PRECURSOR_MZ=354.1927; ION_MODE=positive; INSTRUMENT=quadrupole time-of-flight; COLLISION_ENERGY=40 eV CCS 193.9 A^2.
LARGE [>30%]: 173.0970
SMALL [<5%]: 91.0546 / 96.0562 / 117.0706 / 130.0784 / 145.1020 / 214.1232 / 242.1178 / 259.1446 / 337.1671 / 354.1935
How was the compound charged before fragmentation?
[M+H]+
Q: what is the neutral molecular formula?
C19H23N5O2
What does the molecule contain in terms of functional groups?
amide; benzene ring
Molecular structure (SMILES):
Cc1nnc2n1CC(C(N)=O)N(C(=O)c1ccc(C3CCCC3)cc1)C2
